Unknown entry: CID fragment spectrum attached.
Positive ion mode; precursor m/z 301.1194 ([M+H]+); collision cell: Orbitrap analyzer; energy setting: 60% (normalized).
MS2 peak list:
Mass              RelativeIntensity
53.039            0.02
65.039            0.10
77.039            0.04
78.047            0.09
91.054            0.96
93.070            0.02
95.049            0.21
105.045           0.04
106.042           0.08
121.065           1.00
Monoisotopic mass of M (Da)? 300.1110
Parent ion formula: C16H17N2O4+
Annotate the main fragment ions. 121.065 C8H9O+, 106.042 C7H6O+, 105.045 C6H5N2+, 95.049 C6H7O+, 91.054 C7H7+, 78.047 C6H6+, 77.039 C6H5+, 65.039 C5H5+
Assign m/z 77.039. C6H5+
Interpret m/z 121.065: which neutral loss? C8H8N2O3
Key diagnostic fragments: 91.054 = benzyl/tropylium, 77.039 = phenyl
Neutral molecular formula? C16H16N2O4
Ring/double-bond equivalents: 10
Please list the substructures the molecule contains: carboxylic acid, amide, methoxy, benzene ring, pyridine
Which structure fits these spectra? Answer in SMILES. COc1cccc(CN(C)C(=O)c2ccc(C(=O)O)cn2)c1
